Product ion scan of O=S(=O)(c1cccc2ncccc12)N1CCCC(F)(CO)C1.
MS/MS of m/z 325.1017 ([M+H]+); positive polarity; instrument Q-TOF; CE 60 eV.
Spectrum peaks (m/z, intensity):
up to 5%: 146.0606 77.0399 [C3H6FO+]
5 to 30%: 102.0471 [C5H7FO+] 128.0503 103.0517
over 30%: 129.0581
CCS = 169.3
